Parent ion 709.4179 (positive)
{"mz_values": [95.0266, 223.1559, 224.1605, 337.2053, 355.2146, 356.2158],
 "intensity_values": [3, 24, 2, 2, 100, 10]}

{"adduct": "[2M+H]+", "neutral_mass": "354.2056", "formula": "C20H26N4O2", "precursor_ion": "C40H53N8O4+", "fragments": "355.2146 C20H27N4O2+, 223.1559 C11H19N4O+", "smiles": "CC(C)n1cnc(C(=O)NC2CCN(C(=O)CCc3ccccc3)C2)c1", "name": "N-[1-(3-phenylpropanoyl)pyrrolidin-3-yl]-1-(propan-2-yl)-1H-imidazole-4-carboxamide", "instrument": "Bruker timsTOF Pro 2", "collision_energy": "40 eV", "ccs": "261.2"}
